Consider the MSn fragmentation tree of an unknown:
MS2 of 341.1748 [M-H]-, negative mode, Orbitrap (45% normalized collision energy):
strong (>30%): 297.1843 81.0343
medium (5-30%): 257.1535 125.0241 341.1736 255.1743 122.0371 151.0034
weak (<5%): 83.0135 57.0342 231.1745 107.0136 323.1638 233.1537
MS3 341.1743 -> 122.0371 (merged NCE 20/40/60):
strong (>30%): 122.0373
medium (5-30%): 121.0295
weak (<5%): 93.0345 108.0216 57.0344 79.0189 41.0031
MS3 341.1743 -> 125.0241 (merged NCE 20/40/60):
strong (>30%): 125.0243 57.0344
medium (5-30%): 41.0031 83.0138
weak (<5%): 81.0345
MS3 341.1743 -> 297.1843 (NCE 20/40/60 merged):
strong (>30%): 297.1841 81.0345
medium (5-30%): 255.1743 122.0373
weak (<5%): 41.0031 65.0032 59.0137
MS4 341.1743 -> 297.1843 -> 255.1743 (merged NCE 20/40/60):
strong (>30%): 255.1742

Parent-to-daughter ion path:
C21H25O4- -(C14H19O2)-> C7H6O2-
C21H25O4- -(C15H20O)-> C6H5O3-
C21H25O4- -(CO2)-> C20H25O2- -(C2H2O)-> C18H23O-
Formula: C21H26O4
Np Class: Polyketides / Phloroglucinols
Name: 9-phenyl-1-(2,4,6-trihydroxyphenyl)nonan-1-one
Smiles: O=C(CCCCCCCCc1ccccc1)c1c(O)cc(O)cc1O
Main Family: Myristicaceae
